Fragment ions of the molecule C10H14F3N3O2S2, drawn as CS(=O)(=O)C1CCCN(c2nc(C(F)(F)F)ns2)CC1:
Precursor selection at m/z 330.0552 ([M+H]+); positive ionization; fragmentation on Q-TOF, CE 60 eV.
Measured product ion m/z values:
79.0553 90
107.9725 516
154.9896 105
161.9938 396
167.9963 93
182.0005 293
196.0157 999
208.0165 100
